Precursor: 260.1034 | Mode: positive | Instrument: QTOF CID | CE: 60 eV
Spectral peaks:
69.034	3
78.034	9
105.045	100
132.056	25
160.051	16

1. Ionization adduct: [M+H]+
2. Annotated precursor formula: C13H14N3O3+
3. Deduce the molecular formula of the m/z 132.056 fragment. C7H6N3+
4. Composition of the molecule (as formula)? C13H13N3O3
5. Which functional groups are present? ester, amide, methoxy, benzene ring, imidazole
6. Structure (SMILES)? COC(=O)c1cccc2[nH]c(NC(=O)C3CC3)nc12
7. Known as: methyl 2-cyclopropaneamido-1H-1,3-benzodiazole-4-carboxylate
